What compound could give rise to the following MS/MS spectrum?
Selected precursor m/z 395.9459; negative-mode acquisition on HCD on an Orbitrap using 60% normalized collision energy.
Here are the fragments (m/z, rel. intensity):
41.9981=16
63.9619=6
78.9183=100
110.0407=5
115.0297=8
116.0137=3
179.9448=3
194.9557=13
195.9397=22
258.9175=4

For [M-H]- the neutral molecule weighs 395.9459 + 1.0073 = 396.9532.
Allowing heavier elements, C14H9BrFN3O3S fits at -0.1 ppm (RDBE 11).
Proposed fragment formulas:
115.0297 C7H3N2-, loss of C7H5BrFNO3S
110.0407 C6H5FN-, loss of C8H3BrN2O3S
78.9183 Br-, loss of C14H8FN3O3S; bromide
63.9619 O2S-, loss of C14H8BrFN3O
41.9981 CNO-, loss of C13H8BrFN2O2S; cyanate
Candidate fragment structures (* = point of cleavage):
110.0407 *Cc1ccc(F)cn1
Correct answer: N#Cc1cc(Br)cc(S(=O)(=O)NC(=O)Cc2ccc(F)cn2)c1 with formula C14H9BrFN3O3S
